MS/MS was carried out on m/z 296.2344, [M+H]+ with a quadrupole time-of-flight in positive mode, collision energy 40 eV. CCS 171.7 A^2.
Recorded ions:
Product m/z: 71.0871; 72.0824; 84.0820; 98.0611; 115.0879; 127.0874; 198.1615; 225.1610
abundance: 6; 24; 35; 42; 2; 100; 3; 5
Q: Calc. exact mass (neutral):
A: 295.2260
Q: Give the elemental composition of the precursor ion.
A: C16H30N3O2+
Q: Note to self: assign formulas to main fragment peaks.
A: 127.0874 C6H11N2O+, 98.0611 C5H8NO+, 84.0820 C5H10N+
Q: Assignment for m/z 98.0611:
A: C5H8NO+
Q: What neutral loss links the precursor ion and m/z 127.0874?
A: C10H19NO
Q: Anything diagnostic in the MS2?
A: 84.0820 = tetrahydropyridinium (piperidine type)
Q: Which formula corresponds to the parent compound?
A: C16H29N3O2
Q: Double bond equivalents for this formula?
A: 4
Q: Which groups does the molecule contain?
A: amide; urea; piperidine; pyrrolidine
Q: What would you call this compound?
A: N-[1-(2-ethylbutanoyl)piperidin-4-yl]pyrrolidine-1-carboxamide
Q: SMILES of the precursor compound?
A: N(C(=O)N1CCCC1)C1CCN(C(=O)C(CC)CC)CC1
